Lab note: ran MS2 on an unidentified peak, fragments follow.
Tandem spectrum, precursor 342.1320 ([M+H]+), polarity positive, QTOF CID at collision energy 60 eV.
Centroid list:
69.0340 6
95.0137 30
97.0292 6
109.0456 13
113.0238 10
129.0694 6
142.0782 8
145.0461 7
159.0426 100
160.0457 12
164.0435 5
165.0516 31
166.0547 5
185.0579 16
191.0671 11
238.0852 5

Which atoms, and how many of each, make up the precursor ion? C17H19F3NO3+
How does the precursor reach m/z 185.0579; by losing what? C7H11NO3
Chemical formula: C17H18F3NO3
What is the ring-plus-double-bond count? 8
Assigned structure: O=C(O)C1(C(=O)N2CCCC(c3cccc(C(F)(F)F)c3)C2)CC1
